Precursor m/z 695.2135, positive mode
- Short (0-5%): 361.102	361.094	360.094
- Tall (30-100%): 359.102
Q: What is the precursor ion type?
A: [2M+Na]+
Q: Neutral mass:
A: 336.1119
Q: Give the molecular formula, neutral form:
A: C14H19F3N2O2S
Q: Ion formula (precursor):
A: C28H38F6N4NaO4S2+
Q: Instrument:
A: Bruker timsTOF Pro 2
Q: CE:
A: 20 eV
Q: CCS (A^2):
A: 247.2
